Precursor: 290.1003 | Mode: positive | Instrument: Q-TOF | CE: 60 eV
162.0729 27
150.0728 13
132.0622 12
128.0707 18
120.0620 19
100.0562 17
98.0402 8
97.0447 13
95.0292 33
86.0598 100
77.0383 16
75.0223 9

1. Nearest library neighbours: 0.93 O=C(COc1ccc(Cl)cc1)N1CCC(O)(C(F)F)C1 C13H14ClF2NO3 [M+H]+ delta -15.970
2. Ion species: [M+H]+
3. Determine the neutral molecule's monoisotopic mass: 289.0926
4. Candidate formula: C13H14F3NO3
5. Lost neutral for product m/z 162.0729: C6H5FO2
6. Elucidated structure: c1cccc(F)c1OCC(=O)N1CCC(O)(C(F)F)C1
7. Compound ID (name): 1-[3-(difluoromethyl)-3-hydroxypyrrolidin-1-yl]-2-(2-fluorophenoxy)ethan-1-one
